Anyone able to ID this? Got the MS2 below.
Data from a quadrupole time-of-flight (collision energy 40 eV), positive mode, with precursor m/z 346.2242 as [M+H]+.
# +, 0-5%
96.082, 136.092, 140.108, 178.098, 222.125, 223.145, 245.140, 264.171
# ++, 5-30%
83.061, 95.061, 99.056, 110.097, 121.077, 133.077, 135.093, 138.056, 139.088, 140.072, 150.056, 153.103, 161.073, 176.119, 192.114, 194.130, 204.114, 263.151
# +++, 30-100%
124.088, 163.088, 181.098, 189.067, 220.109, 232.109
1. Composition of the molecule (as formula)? C18H27N5O2
2. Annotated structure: CN1C(=O)CCC(C(=O)NCCN2CC=CCC2)C1c1nccn1C
